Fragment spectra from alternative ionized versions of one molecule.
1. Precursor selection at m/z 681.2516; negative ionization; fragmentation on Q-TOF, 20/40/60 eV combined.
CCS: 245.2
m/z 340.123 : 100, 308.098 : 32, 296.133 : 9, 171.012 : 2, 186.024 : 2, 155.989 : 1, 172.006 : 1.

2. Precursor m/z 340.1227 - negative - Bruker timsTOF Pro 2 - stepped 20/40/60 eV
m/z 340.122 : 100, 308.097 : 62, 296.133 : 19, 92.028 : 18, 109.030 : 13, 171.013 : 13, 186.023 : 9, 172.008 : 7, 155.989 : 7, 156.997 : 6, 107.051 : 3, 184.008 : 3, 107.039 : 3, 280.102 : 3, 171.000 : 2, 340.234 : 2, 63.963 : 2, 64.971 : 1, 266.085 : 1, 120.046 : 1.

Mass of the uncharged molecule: 341.1294 from 681.2516 as [2M-H]-; 341.1300 from 340.1227 as [M-H]-.
Neutral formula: C16H23NO5S. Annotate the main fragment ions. from the [M-H]- precursor, 308.097 C15H18NO4S-, 296.133 C15H22NO3S-, 171.013 C7H7O3S-, 109.030 C6H5O2-, 92.028 C6H4O-. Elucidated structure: COc1cccc(S(=O)(=O)N2CCCCC2CCCC(=O)O)c1. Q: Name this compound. 4-[1-(3-methoxybenzenesulfonyl)piperidin-2-yl]butanoic acid.
